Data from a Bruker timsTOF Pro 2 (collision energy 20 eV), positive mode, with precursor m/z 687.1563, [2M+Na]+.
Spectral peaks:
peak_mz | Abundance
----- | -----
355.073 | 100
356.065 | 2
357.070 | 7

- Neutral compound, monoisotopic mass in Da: 332.0831
- From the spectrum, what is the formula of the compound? C16H16N2O4S
- Ring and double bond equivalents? 10
